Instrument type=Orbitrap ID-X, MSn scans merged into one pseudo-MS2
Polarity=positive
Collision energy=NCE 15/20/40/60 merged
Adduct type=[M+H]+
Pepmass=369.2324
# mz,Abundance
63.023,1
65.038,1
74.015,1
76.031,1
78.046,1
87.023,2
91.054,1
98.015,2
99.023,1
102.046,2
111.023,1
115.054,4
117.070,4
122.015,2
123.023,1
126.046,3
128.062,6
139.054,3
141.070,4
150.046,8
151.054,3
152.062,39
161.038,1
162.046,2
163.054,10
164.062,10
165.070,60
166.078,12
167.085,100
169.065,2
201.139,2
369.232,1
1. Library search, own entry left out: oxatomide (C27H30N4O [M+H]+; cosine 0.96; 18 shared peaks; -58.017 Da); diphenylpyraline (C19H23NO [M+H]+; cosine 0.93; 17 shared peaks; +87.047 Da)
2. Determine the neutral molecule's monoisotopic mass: 368.2252
3. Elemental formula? C26H28N2
4. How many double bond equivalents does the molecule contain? 14
5. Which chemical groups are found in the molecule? tertiary amine; benzene ring; piperazine
6. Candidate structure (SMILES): C(=Cc1ccccc1)CN1CCN(C(c2ccccc2)c2ccccc2)CC1
7. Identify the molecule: cinnarizine
